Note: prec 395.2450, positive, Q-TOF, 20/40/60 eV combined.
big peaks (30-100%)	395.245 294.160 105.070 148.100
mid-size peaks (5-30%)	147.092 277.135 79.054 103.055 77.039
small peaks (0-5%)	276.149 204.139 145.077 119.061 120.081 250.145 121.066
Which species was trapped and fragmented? [M+H]+
Formula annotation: C23H30N4O2
Any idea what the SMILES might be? CC1CN(Cc2cccc(CNC(=O)c3cc(N4CCCC4)ccn3)c2)CCO1
Known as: N-({3-[(2-methylmorpholin-4-yl)methyl]phenyl}methyl)-4-(pyrrolidin-1-yl)pyridine-2-carboxamide
